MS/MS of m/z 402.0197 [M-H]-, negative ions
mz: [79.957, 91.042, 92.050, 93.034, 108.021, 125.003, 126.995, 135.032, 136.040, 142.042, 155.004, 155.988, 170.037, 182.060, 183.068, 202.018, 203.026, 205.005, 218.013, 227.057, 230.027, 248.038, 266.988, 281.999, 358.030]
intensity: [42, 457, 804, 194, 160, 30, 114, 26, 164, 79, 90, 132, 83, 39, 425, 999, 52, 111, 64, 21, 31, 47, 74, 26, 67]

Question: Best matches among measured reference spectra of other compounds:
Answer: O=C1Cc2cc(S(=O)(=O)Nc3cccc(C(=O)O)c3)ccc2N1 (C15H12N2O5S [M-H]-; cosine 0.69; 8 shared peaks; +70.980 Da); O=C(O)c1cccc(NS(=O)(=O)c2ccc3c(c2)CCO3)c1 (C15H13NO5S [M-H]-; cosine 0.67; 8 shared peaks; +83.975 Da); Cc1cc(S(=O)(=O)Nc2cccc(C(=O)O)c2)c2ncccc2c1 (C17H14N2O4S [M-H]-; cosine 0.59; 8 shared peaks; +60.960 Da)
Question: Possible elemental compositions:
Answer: C10H20Cl2FNO8S (-0.2 ppm), C15H12F2NO8P (+0.3 ppm), C12H10F5N3O5S (+2.1 ppm), C19H14ClNO5S (-2.8 ppm); 112 CHNOPSFCl formulas within 5 ppm
Question: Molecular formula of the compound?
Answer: C19H14ClNO5S
Question: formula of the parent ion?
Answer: C19H13ClNO5S-
Question: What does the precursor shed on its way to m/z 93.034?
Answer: C13H8ClNO4S
Question: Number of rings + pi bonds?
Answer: 13
Question: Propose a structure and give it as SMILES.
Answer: O=C(O)c1cccc(NS(=O)(=O)c2ccc(Oc3ccccc3Cl)cc2)c1
Question: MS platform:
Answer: Orbitrap ID-X
Question: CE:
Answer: NCE 60%
